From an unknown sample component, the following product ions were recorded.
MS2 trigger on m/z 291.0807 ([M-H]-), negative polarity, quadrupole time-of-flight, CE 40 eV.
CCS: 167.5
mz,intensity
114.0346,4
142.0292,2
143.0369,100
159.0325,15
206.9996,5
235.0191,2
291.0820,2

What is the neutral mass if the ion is [M-H]-? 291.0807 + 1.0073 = 292.0880 Da.
Elemental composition C14H16N2O3S (-0.6 ppm, RDBE 8), picked from 48 formulas within 10 ppm.
Sub-formulas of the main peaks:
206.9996 C9H5NO3S-, loss of C5H10N
143.0369 C9H5NO-, loss of C5H10NO2S
114.0346 C8H4N-, loss of C6H11NO3S
Assign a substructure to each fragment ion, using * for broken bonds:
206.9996 *S(=O)(=O)c1ccc2[nH]c(=O)ccc2c1
143.0369 *c1ccc2[nH]c(=O)ccc2c1
Confirmed: CCC1CN(S(=O)(=O)c2ccc3[nH]c(=O)ccc3c2)C1 (C14H16N2O3S).
